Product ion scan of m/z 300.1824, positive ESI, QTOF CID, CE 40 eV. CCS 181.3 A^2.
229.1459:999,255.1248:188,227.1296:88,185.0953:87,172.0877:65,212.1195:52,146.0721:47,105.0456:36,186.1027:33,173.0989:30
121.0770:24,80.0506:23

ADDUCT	[M+H]+
CANDIDATE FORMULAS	C16H21N5O (+1.7 ppm), C15H25NO5 (+6.2 ppm), C11H27FN3O3P (-7.6 ppm), C12H27ClFN3O2 (-8.2 ppm); 17 CHNOPSFCl formulas within 10 ppm
FORMULA	C16H21N5O
NAME	N-ethyl-4-[5-(pyridin-4-yl)-1H-pyrazol-3-yl]piperidine-1-carboxamide
SMILES	CCNC(=O)N1CCC(c2cc(-c3ccncc3)[nH]n2)CC1
